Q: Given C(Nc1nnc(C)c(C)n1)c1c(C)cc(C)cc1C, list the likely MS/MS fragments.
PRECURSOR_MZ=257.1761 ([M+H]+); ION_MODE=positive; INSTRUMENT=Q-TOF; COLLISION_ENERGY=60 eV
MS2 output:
peak_mz: [105.071, 117.071, 91.055, 133.102, 115.055, 77.039, 103.055, 79.055, 131.086, 93.071, 107.086, 129.071, 102.047, 89.039]
I: [999, 993, 992, 927, 531, 394, 297, 261, 142, 108, 42, 27, 22, 21]
Collision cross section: 161.0
